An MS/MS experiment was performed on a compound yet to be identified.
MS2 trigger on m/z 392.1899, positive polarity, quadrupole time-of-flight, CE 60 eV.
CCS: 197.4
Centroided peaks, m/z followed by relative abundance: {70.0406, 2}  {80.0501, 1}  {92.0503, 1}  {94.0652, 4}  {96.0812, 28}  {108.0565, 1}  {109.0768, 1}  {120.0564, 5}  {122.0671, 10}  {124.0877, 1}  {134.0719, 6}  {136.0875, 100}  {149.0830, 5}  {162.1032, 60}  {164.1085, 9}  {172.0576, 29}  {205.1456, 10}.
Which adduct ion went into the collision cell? [M+H]+
Monoisotopic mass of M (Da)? 391.1820
Q: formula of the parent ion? C19H24F2N5O2+
Which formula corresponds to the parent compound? C19H23F2N5O2
Anyone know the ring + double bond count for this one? 10
SMILES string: O=C(CN1CCCC(c2nncn2C2CC2)C1)Nc1ccc(OC(F)F)cc1
